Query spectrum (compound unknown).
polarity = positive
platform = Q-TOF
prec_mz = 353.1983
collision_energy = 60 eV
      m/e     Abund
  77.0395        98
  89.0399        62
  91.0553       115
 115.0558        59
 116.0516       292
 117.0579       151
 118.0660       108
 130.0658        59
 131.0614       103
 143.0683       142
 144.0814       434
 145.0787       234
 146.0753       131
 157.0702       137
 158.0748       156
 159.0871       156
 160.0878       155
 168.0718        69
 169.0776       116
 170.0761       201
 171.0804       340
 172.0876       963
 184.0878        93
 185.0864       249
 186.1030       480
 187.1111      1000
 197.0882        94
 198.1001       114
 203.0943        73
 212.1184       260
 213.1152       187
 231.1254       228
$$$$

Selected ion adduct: [M+H]+. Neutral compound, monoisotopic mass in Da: 352.1899. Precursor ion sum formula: C20H25N4O2+. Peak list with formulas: 186.1030 C11H12N3+, 172.0876 C10H10N3+, 116.0516 C8H6N+. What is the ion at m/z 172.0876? C10H10N3+. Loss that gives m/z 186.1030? C9H13NO2. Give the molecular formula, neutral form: C20H24N4O2. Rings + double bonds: 11. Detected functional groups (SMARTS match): amide, pyridine, pyrazole, alkyne. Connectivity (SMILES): C#CC(NC(=O)c1cc(C2CC2)nc2c1c(C)nn2C)C1CCOCC1.
